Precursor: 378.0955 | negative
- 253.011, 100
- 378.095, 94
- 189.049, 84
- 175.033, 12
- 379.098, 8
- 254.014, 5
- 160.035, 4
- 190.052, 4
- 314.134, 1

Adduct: [M-H]-
Formula: C17H21N3O3S2
Fragments: 253.011 C10H9N2O2S2-; 175.033 C9H7N2S-
Smiles: O=C(CS(=O)(=O)Cc1nnc(-c2ccccc2)s1)NC1CCCCC1
Instrument: Bruker timsTOF Pro 2
Collision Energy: 20 eV
Ccs: 188.8
